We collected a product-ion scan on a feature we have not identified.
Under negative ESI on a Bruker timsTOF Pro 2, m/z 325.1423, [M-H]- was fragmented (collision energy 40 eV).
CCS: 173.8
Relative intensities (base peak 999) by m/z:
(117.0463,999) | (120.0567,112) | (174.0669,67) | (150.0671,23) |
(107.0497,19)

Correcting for [M-H]-, the parent compound comes out at 325.1423 + 1.0073 = 326.1496 Da.
Of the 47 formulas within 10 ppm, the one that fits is C16H18N6O2 (+1.4 ppm, RDBE 11).
MS2 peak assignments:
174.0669 C9H8N3O-, loss of C7H9N3O
120.0567 C6H6N3-, loss of C10H11N3O2
117.0463 C7H5N2-, loss of C9H12N4O2
Hence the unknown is CN(CC1OCCC1c1ncn[nH]1)C(=O)c1cnc2ccccn12, corresponding to C16H18N6O2.
The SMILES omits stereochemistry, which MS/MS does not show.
